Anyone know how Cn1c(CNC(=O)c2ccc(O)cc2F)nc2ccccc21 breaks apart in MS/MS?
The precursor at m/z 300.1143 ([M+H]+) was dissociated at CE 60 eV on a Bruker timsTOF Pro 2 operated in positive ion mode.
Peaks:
strong (>30%): 145.077 139.020 [C7H4FO2+] 83.030 [C5H4F+]
medium (5-30%): 130.053 [C8H6N2+] 129.047 128.050 [C6H7FNO+] 119.062 118.066 117.058 111.024 [C6H4FO+] 104.050 [C7H6N+] 103.042 [C7H5N+] 92.050 91.055 77.039
weak (<5%): 143.061 [C9H7N2+] 133.076 [C8H9N2+] 116.050 [C8H6N+] 102.034 [C7H4N+] 101.039
